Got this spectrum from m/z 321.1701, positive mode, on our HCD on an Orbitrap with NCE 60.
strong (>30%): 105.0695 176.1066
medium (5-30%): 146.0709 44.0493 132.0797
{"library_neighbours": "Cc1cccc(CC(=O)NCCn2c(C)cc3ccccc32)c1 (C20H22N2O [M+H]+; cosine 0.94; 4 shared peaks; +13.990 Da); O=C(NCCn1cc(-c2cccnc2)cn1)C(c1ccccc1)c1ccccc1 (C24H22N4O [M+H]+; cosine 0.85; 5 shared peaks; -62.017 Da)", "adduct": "[M+H]+", "formula": "C19H20N4O", "smiles": "Cc1cccc(CC(=O)NCCn2ccc(-c3ccccn3)n2)c1"}
